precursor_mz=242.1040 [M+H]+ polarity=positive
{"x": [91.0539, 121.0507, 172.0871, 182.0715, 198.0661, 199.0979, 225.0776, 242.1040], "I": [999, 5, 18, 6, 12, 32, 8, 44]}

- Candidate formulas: C9H20FNOS2 (-1.3 ppm), C12H11N5O (+1.5 ppm), C9H12FN5O2 (-3.2 ppm); 5 CHNOPSFCl formulas within 5 ppm
- Provide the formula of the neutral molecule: C12H11N5O
- Which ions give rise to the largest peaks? 199.0979 C11H11N4+, 91.0539 C7H7+
- Identity: o6-benzylguanine
- Output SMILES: Nc1nc(OCc2ccccc2)c2[nH]cnc2n1
- Instrument: Orbitrap ID-X
- Energy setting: 30% (normalized)
